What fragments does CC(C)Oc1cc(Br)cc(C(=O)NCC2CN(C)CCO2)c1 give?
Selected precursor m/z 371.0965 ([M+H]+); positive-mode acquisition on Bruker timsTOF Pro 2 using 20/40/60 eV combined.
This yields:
[
114.0924: 17
142.9498: 19
170.9447: 32
198.9400: 73
240.9866: 29
371.0977: 100
]
Ion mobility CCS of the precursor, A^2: 195.3
